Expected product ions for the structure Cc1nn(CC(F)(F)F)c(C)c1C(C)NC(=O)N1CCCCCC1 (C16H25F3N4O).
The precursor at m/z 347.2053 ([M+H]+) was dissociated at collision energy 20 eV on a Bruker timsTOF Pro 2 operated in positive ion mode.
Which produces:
347.2058 999 C16H26F3N4O+
126.0920 473 C7H12NO+
205.0956 460 C9H12F3N2+
169.1342 454 C9H17N2O+
179.0799 368 C7H10F3N2+
248.1011 109 C10H13F3N3O+
143.1189 45 C7H15N2O+
